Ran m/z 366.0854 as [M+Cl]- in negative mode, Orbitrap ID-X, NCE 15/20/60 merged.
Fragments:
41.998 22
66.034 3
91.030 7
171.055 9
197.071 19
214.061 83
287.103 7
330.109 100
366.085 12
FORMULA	C16H17N3O5
NEUTRAL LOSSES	ClH (hydrogen chloride) to 330.109
CLASS	Nucleosides, nucleotides, and analogues > Pyrimidine nucleosides > Pyrimidine 2-deoxyribonucleosides
GROUPS	amide, alcohol, benzene ring, pyrimidine
SMILES	O=C(Nc1ccn(C2CC(O)C(CO)O2)c(=O)n1)c1ccccc1
NAME	N4-Benzoyl-2'-deoxycytidine
